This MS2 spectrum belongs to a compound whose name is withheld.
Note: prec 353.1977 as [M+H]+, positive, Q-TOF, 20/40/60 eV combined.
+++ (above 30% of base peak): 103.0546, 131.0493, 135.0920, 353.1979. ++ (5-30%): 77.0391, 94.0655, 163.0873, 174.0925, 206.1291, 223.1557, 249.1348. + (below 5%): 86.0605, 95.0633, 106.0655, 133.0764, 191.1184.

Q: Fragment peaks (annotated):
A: 249.1348 C12H17N4O2+, 223.1557 C11H19N4O+, 206.1291 C11H16N3O+, 163.0873 C9H11N2O+, 135.0920 C8H11N2+, 131.0493 C9H7O+, 103.0546 C8H7+, 77.0391 C6H5+
Q: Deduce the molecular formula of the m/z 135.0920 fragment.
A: C8H11N2+
Q: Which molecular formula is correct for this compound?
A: C20H24N4O2
Q: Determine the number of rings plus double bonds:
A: 11
Q: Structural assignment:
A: Cn1ncc2c1CC(C(=O)N1CCNC(=O)CC1c1ccccc1)CC2
